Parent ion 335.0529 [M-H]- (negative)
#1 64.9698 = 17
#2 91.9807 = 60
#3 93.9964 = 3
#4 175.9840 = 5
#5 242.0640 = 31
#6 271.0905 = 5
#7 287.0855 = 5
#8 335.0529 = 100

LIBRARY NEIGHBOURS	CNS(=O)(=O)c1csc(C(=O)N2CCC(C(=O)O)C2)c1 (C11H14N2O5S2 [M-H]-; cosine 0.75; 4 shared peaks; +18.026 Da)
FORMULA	C15H16N2O3S2
GROUPS	amide; sulfonamide; benzene ring; thiophene
SMILES	CNS(=O)(=O)c1csc(C(=O)N2CCc3cccc(C)c32)c1
INSTRUMENT	Orbitrap ID-X
COLLISION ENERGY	20% (normalized)
